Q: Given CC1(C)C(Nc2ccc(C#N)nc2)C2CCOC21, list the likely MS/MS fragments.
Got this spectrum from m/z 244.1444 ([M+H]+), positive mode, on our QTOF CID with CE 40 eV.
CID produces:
# m/z	Rel. Int.
157.0650	1.00
103.0296	0.75
158.0712	0.73
144.0563	0.71
130.0407	0.68
174.1028	0.68
172.0878	0.59
156.0580	0.53
131.0607	0.36
155.0611	0.24
120.0564	0.23
118.0535	0.22
Collision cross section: 162.7
